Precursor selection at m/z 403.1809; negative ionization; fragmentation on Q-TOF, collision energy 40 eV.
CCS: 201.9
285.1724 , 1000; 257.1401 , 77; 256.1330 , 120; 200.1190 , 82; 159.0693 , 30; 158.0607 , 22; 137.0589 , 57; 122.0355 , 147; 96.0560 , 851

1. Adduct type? [M-H]-
2. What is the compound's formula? C20H28N4O3S
3. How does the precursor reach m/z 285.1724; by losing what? C4H6O2S
4. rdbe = 9
5. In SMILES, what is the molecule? CCN(CC(=O)Nc1cc(C)nn1C1CCS(=O)(=O)C1)c1ccc(C)cc1C
6. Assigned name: 2-[(2,4-dimethylphenyl)(ethyl)amino]-N-[1-(1,1-dioxo-1lambda6-thiolan-3-yl)-3-methyl-1H-pyrazol-5-yl]acetamide
